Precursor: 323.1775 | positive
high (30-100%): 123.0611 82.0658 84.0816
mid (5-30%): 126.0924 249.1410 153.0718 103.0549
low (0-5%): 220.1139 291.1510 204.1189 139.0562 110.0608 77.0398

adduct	[M+H]+
neutral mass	322.1693
formula	C17H23FN2O3
fragments	249.1410 C14H18FN2O+; 126.0924 C7H12NO+; 123.0611 C8H8F+; 84.0816 C5H10N+; 82.0658 C5H8N+
groups	amide, methoxy, benzene ring, pyrrolidine, aryl fluoride
smiles	COCc1cc(CNC(=O)C2(C)CCN(C(C)=O)C2)ccc1F
instrument	Bruker timsTOF Pro 2
collision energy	40 eV
ccs	164.8
